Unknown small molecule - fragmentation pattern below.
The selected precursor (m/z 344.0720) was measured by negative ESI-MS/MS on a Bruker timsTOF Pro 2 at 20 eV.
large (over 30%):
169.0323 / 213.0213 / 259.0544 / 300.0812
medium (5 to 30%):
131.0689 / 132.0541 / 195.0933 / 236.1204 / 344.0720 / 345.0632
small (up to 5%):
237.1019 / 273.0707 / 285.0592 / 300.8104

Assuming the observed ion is [M-H]-, M is 344.0720 + 1.0073 = 345.0793 Da.
Candidates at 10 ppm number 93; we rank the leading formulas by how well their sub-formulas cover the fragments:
C9H21ClN5O3PS +0.4 ppm, 97%
C13H16FN3O5S -0.6 ppm, 97%
C16H15N3O4S +2.8 ppm, 97%
C8H16F5N3O4S +3.2 ppm, 97%
C15H13FN5O2P +0.5 ppm, 95%
Equal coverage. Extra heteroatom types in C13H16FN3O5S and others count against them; C16H15N3O4S stands (+2.8 ppm, RDBE 11).
Working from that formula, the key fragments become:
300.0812 C15H14N3O2S-, loss of carbon dioxide (CO2)
273.0707 C14H13N2O2S-, loss of C2HNO2
259.0544 C13H11N2O2S-, loss of C3H3NO2
213.0213 C9H9O4S-, loss of C7H5N3
169.0323 C8H9O2S-, loss of C8H5N3O2
Suggested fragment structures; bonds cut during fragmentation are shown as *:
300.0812 *c1cc(S(=O)(=O)NCc2ccc(C#N)cn2)cc(C)c1C
273.0707 *c1ccc(CNS(=O)(=O)c2cc(*)c(C)c(C)c2)nc1
213.0213 *S(=O)(=O)c1cc(C)c(C)c(C(=O)O)c1
169.0323 *c1cc(S(*)(=O)=O)cc(C)c1C
The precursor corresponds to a C16H15N3O4S species with structure Cc1cc(S(=O)(=O)NCc2ccc(C#N)cn2)cc(C(=O)O)c1C.
Be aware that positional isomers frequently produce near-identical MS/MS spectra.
